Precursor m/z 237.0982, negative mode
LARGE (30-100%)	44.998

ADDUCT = [M+HCOO]-
NEUTRAL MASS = 192.0998
FORMULA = C8H16O5
CLASS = Carbohydrates and carbohydrate conjugates
SMILES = C1(O)C(O)COC(CC(C)O)C1O
NAME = Pro-xylane
INSTRUMENT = Orbitrap ID-X
COLLISION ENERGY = NCE 60%
